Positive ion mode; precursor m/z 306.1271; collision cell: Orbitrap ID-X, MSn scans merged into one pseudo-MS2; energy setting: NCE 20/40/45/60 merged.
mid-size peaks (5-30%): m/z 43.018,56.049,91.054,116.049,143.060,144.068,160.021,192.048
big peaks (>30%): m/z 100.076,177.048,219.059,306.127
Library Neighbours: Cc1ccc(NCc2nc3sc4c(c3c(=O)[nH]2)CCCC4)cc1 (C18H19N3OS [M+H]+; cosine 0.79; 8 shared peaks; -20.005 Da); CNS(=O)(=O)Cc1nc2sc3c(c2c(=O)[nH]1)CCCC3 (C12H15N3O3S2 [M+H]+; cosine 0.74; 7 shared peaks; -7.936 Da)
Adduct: [M+H]+
Formula: C15H19N3O2S
Precursor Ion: C15H20N3O2S+
Smiles: O=c1[nH]c(CN2CCOCC2)nc2sc3c(c12)CCCC3
